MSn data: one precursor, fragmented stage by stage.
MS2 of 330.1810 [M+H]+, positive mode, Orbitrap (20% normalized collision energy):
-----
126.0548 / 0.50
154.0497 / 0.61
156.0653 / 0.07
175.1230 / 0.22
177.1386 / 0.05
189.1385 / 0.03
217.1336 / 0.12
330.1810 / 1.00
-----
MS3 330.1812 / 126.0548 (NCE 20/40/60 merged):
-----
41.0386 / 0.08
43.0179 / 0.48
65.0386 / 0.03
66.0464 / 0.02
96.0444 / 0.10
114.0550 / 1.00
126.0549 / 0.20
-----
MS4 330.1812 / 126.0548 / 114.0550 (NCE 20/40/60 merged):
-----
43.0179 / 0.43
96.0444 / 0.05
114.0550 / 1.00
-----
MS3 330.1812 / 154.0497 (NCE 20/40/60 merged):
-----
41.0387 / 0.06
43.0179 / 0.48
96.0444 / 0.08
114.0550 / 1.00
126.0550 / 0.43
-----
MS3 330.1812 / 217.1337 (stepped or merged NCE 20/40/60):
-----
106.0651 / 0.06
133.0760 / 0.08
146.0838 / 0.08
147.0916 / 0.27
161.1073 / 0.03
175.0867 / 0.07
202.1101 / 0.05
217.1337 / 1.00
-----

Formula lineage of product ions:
C18H24N3O3+, minus C12H16N2O gives C6H8NO2+, minus C gives C5H8NO2+
C18H24N3O3+, minus C11H16N2 gives C7H8NO3+
C18H24N3O3+, minus C5H7NO2 gives C13H17N2O+
Formula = C18H23N3O3
Smiles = o1nc(COCC(=O)N2c3ccccc3N(C)CCC2C)cc1C
